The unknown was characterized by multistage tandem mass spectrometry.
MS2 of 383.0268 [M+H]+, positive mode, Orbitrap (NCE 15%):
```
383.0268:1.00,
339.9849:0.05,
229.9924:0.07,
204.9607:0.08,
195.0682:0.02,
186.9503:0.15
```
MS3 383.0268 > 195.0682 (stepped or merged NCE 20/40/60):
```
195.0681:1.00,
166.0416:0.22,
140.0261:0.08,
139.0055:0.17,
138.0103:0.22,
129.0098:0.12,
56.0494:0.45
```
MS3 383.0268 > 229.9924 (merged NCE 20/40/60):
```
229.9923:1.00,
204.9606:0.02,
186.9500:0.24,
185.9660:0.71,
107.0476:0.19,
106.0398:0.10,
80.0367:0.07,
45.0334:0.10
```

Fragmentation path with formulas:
C15H17BrClN4O+ -(C5H5BrN2O)-> C10H12ClN2+
C15H17BrClN4O+ -(C8H8ClN)-> C7H9BrN3O+
Anyone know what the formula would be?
C15H16BrClN4O
Inferred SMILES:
n1c(C(=O)N2CCN(c3cccc(Cl)c3)CC2)c(Br)cn1C
